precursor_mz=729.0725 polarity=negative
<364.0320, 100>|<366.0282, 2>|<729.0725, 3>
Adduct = [2M-H]-
Neutral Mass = 365.0392
Formula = C16H15NO5S2
Fragments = 364.0320 C16H14NO5S2-
Rdbe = 10
Instrument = Bruker timsTOF Pro 2
Collision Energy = 20 eV
Ccs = 240.7
